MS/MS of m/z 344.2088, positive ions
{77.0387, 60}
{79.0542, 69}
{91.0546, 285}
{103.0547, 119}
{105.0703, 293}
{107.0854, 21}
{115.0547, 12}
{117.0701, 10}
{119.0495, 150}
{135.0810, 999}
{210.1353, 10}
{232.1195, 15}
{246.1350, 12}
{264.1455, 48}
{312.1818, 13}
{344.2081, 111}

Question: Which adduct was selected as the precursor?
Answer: [M+H]+
Question: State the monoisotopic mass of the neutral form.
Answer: 343.2008
Question: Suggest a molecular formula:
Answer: C18H25N5O2
Question: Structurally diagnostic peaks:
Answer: 91.0546 = benzyl/tropylium; 77.0387 = phenyl
Question: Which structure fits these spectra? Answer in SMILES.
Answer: n1nnn(Cc2ccc(COC)cc2)c1N1CCOCC2(CCC2)C1
Question: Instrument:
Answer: Bruker timsTOF Pro 2
Question: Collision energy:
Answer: stepped 20/40/60 eV
Question: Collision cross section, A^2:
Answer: 180.3
